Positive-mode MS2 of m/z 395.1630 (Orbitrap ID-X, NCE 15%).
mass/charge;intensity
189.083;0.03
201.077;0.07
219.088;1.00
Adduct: [M+H]+
Neutral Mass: 394.1554
Candidate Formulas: C22H23ClN4O (-0.8 ppm), C20H19FN6O2 (+0.9 ppm), C15H20ClFN10 (+3.1 ppm), C16H27FN2O6S (-4.2 ppm); 67 CHNOPSFCl formulas within 5 ppm
Formula: C20H19FN6O2
Fragments: 219.088 C10H11N4O2+; 201.077 C10H9N4O+
Name: Nanatinostat
Smiles: O=C(NO)c1cnc(N2CC3C(C2)C3NCc2ccc3cc(F)ccc3n2)nc1
